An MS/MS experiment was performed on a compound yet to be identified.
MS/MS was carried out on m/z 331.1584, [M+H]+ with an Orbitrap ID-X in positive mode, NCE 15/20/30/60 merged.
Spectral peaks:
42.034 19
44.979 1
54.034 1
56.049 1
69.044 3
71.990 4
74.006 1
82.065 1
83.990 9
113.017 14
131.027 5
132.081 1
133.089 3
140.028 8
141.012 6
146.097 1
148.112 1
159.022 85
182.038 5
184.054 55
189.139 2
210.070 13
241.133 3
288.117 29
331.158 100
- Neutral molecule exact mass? 330.1514
- Composition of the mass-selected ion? C17H23N4OS+
- Which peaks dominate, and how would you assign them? 288.117 C15H18N3OS+, 210.070 C9H12N3OS+, 184.054 C7H10N3OS+, 113.017 C4H5N2S+, 42.034 C2H4N+
- Which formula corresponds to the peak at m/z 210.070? C9H12N3OS+
- m/z 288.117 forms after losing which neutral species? C2H5N
- MolecularFormula: C17H22N4OS
- rdbe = 9
- Which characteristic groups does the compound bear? amide, aniline nitrogen, benzene ring, piperazine, thiazole
- SMILES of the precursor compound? CNc1nc(C(=O)N2CCN(c3cccc(C)c3C)CC2)cs1
